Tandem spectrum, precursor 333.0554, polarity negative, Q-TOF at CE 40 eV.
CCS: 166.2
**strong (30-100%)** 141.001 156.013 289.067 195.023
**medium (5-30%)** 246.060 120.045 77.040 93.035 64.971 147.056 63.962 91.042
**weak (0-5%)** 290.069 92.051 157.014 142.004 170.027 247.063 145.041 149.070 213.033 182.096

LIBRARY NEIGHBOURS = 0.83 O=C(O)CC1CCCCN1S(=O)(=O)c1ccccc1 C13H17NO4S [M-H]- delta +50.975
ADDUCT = [M-H]-
NEUTRAL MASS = 334.0623
FORMULA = C15H14N2O5S
FRAGMENTS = 289.067 C14H13N2O3S-; 156.013 C6H6NO2S-; 141.001 C6H5O2S-
SMILES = NC(=O)c1cccc(CNS(=O)(=O)c2ccc(C(=O)O)cc2)c1
